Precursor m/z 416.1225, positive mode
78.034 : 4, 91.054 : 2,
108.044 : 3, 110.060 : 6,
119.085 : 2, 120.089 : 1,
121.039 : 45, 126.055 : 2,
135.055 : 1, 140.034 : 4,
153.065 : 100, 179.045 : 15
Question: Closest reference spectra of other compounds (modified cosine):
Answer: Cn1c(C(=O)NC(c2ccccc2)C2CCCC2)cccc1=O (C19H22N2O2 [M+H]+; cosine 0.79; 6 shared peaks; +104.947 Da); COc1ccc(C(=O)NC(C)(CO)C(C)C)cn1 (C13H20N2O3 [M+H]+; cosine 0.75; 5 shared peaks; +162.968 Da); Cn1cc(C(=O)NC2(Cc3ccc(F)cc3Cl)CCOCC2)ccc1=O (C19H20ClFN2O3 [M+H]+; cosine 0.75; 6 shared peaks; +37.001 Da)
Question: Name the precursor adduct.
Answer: [M+H]+
Question: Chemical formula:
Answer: C21H16F3N3O3
Question: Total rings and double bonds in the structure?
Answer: 14
Question: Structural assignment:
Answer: COc1ccncc1C(=O)NC(=O)Nc1ccc(-c2ccccc2)c(C(F)(F)F)c1
Question: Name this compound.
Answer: S1P1 Agonist III
Question: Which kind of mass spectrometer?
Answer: Orbitrap ID-X
Question: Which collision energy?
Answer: merged NCE 20/30/60
